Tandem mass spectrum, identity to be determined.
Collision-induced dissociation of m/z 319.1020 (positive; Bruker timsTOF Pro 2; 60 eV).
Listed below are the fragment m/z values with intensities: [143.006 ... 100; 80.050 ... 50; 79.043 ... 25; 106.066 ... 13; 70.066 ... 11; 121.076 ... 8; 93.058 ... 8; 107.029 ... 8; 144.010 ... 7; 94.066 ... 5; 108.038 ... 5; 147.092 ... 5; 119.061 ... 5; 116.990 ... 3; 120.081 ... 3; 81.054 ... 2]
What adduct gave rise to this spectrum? [M+H]+. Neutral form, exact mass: 318.0935. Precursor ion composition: C17H17ClFN2O+. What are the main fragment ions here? 143.006 C7H5ClF+; 121.076 C7H9N2+; 107.029 C7H4F+; 93.058 C6H7N+; 70.066 C4H8N+. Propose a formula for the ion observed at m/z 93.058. C6H7N+. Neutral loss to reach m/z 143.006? C10H12N2O. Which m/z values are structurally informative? 70.066 = pyrrolinium (proline/pyrrolidine immonium). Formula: C17H16ClFN2O. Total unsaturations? 10. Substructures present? amide; benzene ring; pyridine; pyrrolidine; aryl fluoride; aryl chloride. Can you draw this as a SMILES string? O=C(Cc1c(F)cccc1Cl)N1CCCC1c1ccncc1. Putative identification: 2-(2-chloro-6-fluorophenyl)-1-[2-(pyridin-4-yl)pyrrolidin-1-yl]ethan-1-one.
